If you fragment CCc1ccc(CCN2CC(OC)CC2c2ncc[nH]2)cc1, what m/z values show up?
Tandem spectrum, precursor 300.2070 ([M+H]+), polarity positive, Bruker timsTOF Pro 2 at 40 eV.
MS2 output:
dominant [over 30%]	105.0704,133.1019
intermediate [5 to 30%]	200.1442,232.1704
minor [up to 5%]	91.0550,131.0861
